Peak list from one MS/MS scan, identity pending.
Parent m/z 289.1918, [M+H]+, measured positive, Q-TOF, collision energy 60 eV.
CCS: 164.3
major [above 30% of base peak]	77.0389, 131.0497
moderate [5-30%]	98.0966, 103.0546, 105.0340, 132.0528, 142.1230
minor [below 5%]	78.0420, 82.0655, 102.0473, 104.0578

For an [M+H]+ ion, the uncharged species has mass 289.1918 - 1.0073 = 288.1845 Da.
My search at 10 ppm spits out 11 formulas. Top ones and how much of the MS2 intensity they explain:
C10H24N8S +0.2 ppm, 20%
C17H24N2O2 +2.6 ppm, 89%
C10H21FN8O +7.9 ppm, 27%
The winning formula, C17H24N2O2, shows a +2.6 ppm deviation and RDBE 7.
My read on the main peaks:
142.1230 C8H16NO+, loss of C9H9NO
131.0497 C9H7O+, loss of C8H18N2O
103.0546 C8H7+, loss of C9H18N2O2
98.0966 C6H12N+, loss of C11H13NO2
77.0389 C6H5+, loss of C11H20N2O2; phenyl
Matched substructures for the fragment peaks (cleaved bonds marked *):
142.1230 *CC1CCN(CCO)CC1
131.0497 *Cc1cc2ccccc2o1
Annotated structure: 2-[4-({[(1-benzofuran-2-yl)methyl]amino}methyl)piperidin-1-yl]ethan-1-ol (C17H24N2O2), OCCN1CCC(CNCc2cc3ccccc3o2)CC1
